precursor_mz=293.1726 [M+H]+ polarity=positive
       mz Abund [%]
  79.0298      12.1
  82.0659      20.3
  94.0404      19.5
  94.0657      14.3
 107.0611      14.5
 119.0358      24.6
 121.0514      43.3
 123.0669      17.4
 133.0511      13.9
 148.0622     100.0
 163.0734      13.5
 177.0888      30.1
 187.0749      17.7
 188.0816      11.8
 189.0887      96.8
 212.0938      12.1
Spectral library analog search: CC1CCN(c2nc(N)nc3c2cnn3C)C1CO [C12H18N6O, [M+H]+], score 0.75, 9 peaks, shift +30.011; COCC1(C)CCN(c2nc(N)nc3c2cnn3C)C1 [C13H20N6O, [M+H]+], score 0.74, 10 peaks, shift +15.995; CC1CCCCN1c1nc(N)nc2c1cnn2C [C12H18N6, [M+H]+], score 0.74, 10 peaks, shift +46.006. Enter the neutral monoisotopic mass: 292.1648. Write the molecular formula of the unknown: C13H20N6O2. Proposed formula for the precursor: C13H21N6O2+. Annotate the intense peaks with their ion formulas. 189.0887 C8H9N6+; 177.0888 C7H9N6+; 148.0622 C6H6N5+; 119.0358 C5H3N4+; 82.0659 C5H8N+. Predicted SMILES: c12cnn(C)c1nc(N1CC(OC)CC1COC)nc2N. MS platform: Bruker timsTOF Pro 2. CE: 60 eV. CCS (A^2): 167.1.
